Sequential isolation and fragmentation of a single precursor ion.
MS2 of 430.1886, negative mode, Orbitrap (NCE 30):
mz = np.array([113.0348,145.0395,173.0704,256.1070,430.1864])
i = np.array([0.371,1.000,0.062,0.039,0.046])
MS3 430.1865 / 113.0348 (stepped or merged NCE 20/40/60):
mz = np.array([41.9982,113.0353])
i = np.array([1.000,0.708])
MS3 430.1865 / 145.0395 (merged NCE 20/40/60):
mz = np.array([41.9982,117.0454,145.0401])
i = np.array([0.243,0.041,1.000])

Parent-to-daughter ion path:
C24H24N5O3-, minus C20H19N3O gives C4H5N2O2-
Q: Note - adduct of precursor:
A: [M-H]-
Q: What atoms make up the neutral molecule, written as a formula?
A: C24H25N5O3
Q: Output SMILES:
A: C(=O)(NC(C)C(=O)NCCc1c[nH]c2ccccc12)C(C)n1cnc2ccccc2c1=O
